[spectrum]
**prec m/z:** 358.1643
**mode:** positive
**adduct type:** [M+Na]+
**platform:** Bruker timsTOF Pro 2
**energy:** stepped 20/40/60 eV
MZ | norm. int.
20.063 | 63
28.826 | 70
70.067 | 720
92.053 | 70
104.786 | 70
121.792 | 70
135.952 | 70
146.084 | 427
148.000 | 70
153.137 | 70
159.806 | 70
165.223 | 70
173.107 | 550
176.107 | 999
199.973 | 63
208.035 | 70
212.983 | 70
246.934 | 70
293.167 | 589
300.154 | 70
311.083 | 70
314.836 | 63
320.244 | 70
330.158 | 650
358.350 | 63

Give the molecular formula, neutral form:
C19H21N5O
Which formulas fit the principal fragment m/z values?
208.035 C9H5N4NaO+; 176.107 C11H14NO+; 70.067 C4H8N+
Proposed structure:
Cc1ccc(-n2nnnc2N2CCCOC(c3ccccc3)C2)cc1
